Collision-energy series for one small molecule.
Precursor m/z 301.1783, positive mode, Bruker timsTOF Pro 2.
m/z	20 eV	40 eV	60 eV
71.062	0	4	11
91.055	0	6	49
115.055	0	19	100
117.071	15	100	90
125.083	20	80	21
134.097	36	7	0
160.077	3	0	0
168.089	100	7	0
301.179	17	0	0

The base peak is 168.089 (C6H10N5O+) when the collision energy is low and 115.055 (C9H7+) when it is high.
ADDUCT	[M+H]+
FRAGMENTS	168.089 C6H10N5O+, 134.097 C9H12N+, 125.083 C5H9N4+, 117.071 C9H9+, 115.055 C9H7+, 91.055 C7H7+, 71.062 C3H7N2+
FORMULA	C15H20N6O
SMILES	CC1c2ccccc2CN1C(=O)NCc1nnc(N(C)C)[nH]1
NAME	(1R)-N-{[5-(dimethylamino)-4H-1,2,4-triazol-3-yl]methyl}-1-methyl-2,3-dihydro-1H-isoindole-2-carboxamide
